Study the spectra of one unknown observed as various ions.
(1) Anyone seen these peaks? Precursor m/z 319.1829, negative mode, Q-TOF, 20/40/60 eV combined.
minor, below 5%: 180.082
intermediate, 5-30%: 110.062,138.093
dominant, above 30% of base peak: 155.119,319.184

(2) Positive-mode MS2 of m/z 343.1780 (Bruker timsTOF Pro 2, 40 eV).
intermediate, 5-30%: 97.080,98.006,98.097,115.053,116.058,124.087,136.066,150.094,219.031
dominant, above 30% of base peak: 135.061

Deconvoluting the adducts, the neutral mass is 320.1902 from 319.1829 as [M-H]-, 320.1888 from 343.1780 as [M+Na]+.
{"formula": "C18H25FN2O2", "fragments": "from the [M+Na]+ precursor, 135.061 C9H8F+; 98.097 C6H12N+", "smiles": "CCNC(=O)C1(NC(=O)CC(C)c2ccc(F)cc2)CCCC1"}
